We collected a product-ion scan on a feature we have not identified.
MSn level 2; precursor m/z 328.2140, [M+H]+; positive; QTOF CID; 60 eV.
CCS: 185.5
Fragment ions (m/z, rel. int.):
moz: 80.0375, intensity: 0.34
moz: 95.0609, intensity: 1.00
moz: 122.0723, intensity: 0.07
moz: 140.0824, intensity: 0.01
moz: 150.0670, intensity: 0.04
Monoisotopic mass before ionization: 327.2059
Any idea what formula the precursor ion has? C18H26N5O+
Q: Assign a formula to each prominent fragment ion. 150.0670 C7H8N3O+; 122.0723 C6H8N3+; 95.0609 C5H7N2+; 80.0375 C4H4N2+
The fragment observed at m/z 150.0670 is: C7H8N3O+
Determine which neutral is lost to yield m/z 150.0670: C11H18N2
Which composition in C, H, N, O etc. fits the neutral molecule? C18H25N5O
How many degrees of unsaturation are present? 9
What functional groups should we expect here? amide, tertiary amine, benzene ring
Structure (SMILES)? Cc1ccc(C(CNC(=O)c2cnc(N(C)C)cn2)N(C)C)cc1
